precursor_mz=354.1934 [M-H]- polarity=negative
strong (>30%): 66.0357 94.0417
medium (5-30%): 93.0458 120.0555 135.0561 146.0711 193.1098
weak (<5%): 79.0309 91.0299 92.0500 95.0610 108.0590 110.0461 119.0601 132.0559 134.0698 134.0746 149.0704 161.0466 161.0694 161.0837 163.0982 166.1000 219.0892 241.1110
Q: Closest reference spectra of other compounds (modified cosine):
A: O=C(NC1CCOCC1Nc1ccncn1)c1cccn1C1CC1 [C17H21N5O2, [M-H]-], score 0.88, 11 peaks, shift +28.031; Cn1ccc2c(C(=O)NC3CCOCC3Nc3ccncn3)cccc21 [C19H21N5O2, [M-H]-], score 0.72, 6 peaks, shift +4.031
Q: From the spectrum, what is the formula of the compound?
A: C19H25N5O2
Q: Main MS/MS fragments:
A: 219.0892 C10H11N4O2-; 193.1098 C9H13N4O-; 146.0711 C8H8N3-; 135.0561 C7H7N2O-; 120.0555 C6H6N3-; 94.0417 C4H4N3-; 93.0458 C5H5N2-; 66.0357 C4H4N-
Q: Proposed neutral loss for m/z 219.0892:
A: C9H13N
Q: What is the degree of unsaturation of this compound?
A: 10
Q: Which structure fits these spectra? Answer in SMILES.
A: O=C(NC1CCOCC1Nc1ccncn1)c1cccn1C1CCCC1
Q: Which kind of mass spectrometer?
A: Bruker timsTOF Pro 2
Q: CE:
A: 60 eV
Q: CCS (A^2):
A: 188.9
